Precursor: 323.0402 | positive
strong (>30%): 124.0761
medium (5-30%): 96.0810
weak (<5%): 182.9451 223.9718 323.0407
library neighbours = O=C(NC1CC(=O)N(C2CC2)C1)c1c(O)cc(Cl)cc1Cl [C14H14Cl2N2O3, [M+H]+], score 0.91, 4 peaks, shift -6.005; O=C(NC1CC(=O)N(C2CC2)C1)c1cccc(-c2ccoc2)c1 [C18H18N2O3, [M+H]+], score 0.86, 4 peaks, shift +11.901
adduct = [M+H]+
formula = C14H15BrN2O2
precursor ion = C14H16BrN2O2+
groups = amide, lactam, benzene ring, aryl bromide
smiles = O=C(NC1CC(=O)N(C2CC2)C1)c1ccc(Br)cc1
instrument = Orbitrap ID-X
collision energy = NCE 20
